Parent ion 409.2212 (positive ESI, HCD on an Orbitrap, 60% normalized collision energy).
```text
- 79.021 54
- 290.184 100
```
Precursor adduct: [M+Na]+. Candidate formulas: C21H30N4O3 (+0.5 ppm), C11H28F2N10O3 (+1.5 ppm), C14H36ClN6O2P (-1.6 ppm), C19H35N2O4P (-3.8 ppm), C18H36F2O4S (+4.5 ppm); 26 CHNOPSFCl formulas within 5 ppm. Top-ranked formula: C21H30N4O3. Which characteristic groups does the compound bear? amide; lactam; urea; benzene ring; piperidine. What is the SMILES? CN(CC1CCN(C(=O)Nc2ccccc2)CC1)C(=O)CCN1CCCC1=O.
